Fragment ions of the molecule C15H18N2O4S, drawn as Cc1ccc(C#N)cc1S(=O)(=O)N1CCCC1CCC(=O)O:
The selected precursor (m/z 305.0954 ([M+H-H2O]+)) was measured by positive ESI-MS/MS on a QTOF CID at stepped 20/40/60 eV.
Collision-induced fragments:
dominant: 305.0953 116.0503 89.0390 | intermediate: 180.0120 144.0563 124.0764 | minor: 126.0917 90.0345
